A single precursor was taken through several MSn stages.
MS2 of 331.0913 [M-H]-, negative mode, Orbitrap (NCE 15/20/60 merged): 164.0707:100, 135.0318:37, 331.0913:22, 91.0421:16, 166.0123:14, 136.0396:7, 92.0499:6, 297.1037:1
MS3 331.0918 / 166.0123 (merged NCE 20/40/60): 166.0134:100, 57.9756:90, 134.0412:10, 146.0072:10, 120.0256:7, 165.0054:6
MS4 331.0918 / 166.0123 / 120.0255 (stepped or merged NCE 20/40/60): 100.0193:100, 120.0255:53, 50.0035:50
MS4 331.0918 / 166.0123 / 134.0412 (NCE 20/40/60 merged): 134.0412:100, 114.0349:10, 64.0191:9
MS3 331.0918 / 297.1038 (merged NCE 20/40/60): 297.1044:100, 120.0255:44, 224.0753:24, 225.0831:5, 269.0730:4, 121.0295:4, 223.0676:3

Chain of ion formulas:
C17H16FN2O2S-, minus C9H11NO2 gives C8H5FNS-, minus CH2S gives C7H3FN-
C17H16FN2O2S-, minus C9H11NO2 gives C8H5FNS-, minus S gives C8H5FN-
C17H16FN2O2S-, minus H2S gives C17H14FN2O2-
Q: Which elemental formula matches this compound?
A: C17H17FN2O2S
Q: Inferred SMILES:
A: CCOC(=O)c1ccc(NC(=S)NCc2ccc(F)cc2)cc1
